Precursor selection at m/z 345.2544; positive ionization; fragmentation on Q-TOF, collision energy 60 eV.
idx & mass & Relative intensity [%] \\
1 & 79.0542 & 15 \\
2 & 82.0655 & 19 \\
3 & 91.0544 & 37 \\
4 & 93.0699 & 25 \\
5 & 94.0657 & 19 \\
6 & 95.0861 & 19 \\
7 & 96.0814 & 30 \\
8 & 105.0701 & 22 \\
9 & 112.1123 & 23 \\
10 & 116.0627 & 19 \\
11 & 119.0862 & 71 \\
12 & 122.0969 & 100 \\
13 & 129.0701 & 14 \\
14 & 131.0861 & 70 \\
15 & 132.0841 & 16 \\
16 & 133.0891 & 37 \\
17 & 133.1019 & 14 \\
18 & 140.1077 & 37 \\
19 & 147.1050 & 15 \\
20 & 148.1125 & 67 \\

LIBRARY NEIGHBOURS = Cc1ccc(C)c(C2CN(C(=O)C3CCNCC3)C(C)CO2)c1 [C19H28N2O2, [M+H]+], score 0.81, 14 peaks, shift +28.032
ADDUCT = [M+H]+
CANDIDATE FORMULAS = C21H32N2O2 (+2.2 ppm), C18H33F5 (-9.1 ppm), C26H32 (-9.5 ppm); 15 CHNOPSFCl formulas within 10 ppm
FORMULA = C21H32N2O2
FRAGMENTS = 148.1125 C10H14N+, 140.1077 C8H14NO+, 133.0891 C9H11N+, 131.0861 C10H11+, 122.0969 C8H12N+, 119.0862 C9H11+, 96.0814 C6H10N+, 91.0544 C7H7+
SMILES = Cc1ccc(C)c(C2CN(C(=O)CCC3CCNCC3)C(C)CO2)c1
